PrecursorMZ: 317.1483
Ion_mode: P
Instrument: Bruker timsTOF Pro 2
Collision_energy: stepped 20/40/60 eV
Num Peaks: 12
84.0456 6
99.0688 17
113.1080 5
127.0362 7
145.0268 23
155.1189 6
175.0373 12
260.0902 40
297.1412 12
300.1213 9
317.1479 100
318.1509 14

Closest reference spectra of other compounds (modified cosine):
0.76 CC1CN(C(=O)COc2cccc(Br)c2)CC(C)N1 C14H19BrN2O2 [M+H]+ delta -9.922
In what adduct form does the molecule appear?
[M+H]+
Neutral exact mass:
316.1399
Assigned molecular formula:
C15H19F3N2O2
Connectivity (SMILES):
CC1CN(C(=O)COc2ccc(C(F)(F)F)cc2)CC(C)N1
